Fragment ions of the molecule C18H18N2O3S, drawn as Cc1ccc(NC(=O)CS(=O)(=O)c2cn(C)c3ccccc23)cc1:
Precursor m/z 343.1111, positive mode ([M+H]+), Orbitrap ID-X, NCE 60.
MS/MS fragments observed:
over 30%: 108.080 / 131.073 / 144.080 / 146.060 | 5 to 30%: 130.065 | up to 5%: 93.057 / 120.080
